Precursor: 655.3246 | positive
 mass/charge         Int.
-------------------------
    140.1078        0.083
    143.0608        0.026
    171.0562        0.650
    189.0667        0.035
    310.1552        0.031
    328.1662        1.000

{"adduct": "[2M+H]+", "formula": "C18H21N3O3", "smiles": "O=C(O)CCC1CCCCN1C(=O)c1cccc(-n2cccn2)c1", "instrument": "Bruker timsTOF Pro 2", "collision_energy": "20/40/60 eV combined", "ccs": "243.4"}
